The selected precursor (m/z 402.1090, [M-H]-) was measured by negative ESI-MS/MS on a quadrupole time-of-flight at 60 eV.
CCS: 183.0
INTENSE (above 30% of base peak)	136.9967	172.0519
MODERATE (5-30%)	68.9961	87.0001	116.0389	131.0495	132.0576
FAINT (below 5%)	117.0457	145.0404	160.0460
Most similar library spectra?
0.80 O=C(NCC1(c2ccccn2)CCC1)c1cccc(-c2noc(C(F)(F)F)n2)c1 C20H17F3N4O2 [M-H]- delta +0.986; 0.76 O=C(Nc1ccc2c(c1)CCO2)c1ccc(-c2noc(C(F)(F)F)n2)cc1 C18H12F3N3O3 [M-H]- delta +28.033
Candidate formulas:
C12H23FN3O9P (+1.7 ppm), C20H16F3N3O3 (+4.7 ppm), C12H23F5NO6P (-5.1 ppm), C23H15F2N3O2 (+7.5 ppm); 163 CHNOPSFCl formulas within 10 ppm
Which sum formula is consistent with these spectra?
C20H16F3N3O3
Fragment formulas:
172.0519 C9H6N3O-; 136.9967 C3F3N2O-; 68.9961 CF3-
Anyone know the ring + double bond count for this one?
13
Which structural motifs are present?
amide, phenol, benzene ring, pyrrolidine, trifluoromethyl
Structural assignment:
O=C(c1cccc(-c2noc(C(F)(F)F)n2)c1)N1CCCC1c1ccc(O)cc1
